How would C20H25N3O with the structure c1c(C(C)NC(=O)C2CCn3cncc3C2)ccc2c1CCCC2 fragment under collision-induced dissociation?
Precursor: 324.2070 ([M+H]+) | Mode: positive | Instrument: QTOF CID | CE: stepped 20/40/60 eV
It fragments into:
| Product m/z | norm. int. (%) | Annotation |
| :--- | :--- | :--- |
| 324.2079 | 100 | C20H26N3O+ |
| 121.0766 | 28 | C7H9N2+ |
| 166.0982 | 27 | C8H12N3O+ |
| 159.1175 | 23 | C12H15+ |
| 117.0705 | 16 | C9H9+ |
| 94.0654 | 7 | C6H8N+ |
| 81.0448 | 6 | C4H5N2+ |
| 131.0861 | 6 | C10H11+ |
